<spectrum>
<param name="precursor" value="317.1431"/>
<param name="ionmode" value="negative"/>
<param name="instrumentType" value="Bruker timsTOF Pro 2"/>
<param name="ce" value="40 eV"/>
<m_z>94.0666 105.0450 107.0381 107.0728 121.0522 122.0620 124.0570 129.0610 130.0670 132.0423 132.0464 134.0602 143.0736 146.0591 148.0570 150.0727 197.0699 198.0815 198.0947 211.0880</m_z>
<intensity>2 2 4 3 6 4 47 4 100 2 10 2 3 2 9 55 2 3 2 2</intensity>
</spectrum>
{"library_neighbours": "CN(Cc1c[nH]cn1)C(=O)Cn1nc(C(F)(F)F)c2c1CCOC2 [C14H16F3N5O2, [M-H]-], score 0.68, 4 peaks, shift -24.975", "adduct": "[M-H]-", "formula": "C16H19FN4O2", "fragments": "150.0727 C9H9FN-; 148.0570 C9H7FN-; 124.0570 C7H7FN-", "groups": "lactam; alcohol; benzene ring; aryl fluoride", "name": "1-(2-fluoro-5-methylphenyl)-3-[4-(2-hydroxyethyl)-1H-1,2,3-triazol-1-yl]piperidin-2-one", "smiles": "Cc1ccc(F)c(N2CCCC(n3cc(CCO)nn3)C2=O)c1"}
